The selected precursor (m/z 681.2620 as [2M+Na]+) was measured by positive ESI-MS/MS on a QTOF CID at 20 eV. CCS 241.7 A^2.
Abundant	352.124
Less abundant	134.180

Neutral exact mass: 329.1376. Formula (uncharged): C17H19N3O4.
